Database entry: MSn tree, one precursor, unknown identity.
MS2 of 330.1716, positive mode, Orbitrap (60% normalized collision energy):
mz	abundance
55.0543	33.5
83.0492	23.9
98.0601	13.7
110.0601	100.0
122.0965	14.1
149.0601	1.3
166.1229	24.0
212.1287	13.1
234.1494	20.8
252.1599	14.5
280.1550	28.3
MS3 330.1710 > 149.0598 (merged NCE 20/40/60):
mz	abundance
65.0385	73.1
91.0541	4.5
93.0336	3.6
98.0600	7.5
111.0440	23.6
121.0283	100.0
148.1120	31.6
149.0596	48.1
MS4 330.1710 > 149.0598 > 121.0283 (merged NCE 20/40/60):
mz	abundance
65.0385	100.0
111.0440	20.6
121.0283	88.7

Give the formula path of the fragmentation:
C16H25FNO5+ -(C7H16FNO3)-> C9H9O2+ -(C2H4)-> C7H5O2+
ADDUCT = [M+H]+
FORMULA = C16H24FNO5
SMILES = O=C(O)C1CCC(C2CCN(C(=O)C3(F)CCOCC3)CC2)O1
